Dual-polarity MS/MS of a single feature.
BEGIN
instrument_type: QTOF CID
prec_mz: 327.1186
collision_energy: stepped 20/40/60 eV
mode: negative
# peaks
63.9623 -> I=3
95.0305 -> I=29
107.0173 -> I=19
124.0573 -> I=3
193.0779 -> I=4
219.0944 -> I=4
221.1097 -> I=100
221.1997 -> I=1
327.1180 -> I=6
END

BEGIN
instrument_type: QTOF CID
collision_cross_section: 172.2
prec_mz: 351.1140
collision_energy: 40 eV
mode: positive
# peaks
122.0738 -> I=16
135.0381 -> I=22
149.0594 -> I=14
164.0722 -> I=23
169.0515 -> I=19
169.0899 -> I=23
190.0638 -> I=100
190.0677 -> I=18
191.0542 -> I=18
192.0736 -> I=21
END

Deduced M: 328.1259 from 327.1186 as [M-H]-, 328.1248 from 351.1140 as [M+Na]+.
{"formula": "C15H21FN2O3S", "fragments": "from the [M+Na]+ precursor, 190.0638 C9H10FNNaO+", "smiles": "CCCS(=O)(=O)N1CCCC1C(=O)NCc1ccc(F)cc1"}
